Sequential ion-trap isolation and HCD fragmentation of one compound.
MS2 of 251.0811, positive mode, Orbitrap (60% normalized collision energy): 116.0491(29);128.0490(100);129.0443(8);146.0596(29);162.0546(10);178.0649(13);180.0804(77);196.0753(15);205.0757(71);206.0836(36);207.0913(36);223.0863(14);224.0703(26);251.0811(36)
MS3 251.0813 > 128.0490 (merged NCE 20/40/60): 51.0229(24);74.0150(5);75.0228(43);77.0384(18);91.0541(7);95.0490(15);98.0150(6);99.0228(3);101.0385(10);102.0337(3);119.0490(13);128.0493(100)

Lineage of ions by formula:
C15H11N2O2+ -(C6H5NO2)-> C9H6N+
- Ion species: [M+H]+
- Write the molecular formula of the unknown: C15H10N2O2
- Enter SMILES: O=C(O)c1cc(-c2cccnc2)nc2ccccc12
